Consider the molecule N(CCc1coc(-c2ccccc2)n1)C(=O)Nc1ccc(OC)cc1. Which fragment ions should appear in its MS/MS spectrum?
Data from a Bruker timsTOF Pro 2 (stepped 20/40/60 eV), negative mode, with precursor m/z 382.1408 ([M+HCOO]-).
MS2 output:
abundant (>30%): 107.037 [C6H5NO-],122.060 [C7H8NO-]
less abundant (5-30%): 336.131,337.144 [C19H19N3O3-]
